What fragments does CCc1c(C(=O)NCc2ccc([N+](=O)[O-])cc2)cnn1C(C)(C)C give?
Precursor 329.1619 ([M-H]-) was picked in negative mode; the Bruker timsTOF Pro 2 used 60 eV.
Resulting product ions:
{"data": [[95.0613, 100], [122.0248, 52], [93.0459, 23], [120.0456, 12], [80.0379, 10], [94.0660, 9], [92.0265, 8], [118.0298, 6], [150.0440, 4], [93.0093, 4], [121.0405, 3], [135.0936, 3]]}
CCS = 186.8
